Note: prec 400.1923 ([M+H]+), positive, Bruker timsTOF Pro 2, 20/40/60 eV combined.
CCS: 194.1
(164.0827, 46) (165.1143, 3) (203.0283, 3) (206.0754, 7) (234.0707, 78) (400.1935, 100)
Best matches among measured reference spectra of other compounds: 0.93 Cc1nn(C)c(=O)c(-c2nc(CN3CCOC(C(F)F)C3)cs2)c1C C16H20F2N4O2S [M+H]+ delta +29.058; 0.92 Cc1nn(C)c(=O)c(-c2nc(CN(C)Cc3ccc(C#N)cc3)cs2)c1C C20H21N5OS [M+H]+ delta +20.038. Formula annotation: C19H25N7OS. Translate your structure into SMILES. Cc1nc(C2CCCN(Cc3csc(-c4c(C)c(C)nn(C)c4=O)n3)C2)n[nH]1.
